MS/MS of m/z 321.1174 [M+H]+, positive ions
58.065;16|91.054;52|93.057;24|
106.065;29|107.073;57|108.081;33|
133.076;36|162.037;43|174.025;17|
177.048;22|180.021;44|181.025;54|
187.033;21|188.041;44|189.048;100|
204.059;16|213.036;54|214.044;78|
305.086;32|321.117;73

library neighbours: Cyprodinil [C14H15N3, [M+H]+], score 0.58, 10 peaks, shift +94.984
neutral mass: 320.1096
formula: C18H16N4S
fragments: 305.086 C17H13N4S+, 214.044 C11H8N3S+, 213.036 C11H7N3S+, 108.081 C7H10N+, 107.073 C7H9N+, 106.065 C7H8N+, 93.057 C6H7N+, 91.054 C7H7+
smiles: Cc1cccc(Nc2ncnc3c2sc2c(C)cc(C)nc23)c1
instrument: Orbitrap ID-X
collision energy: NCE 60
